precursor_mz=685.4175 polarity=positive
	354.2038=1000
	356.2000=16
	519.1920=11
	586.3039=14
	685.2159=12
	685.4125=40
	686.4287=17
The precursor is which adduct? [2M+Na]+
Molecular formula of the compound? C20H29NO3
MS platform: Bruker timsTOF Pro 2
CE: 20 eV
Collision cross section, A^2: 245.6
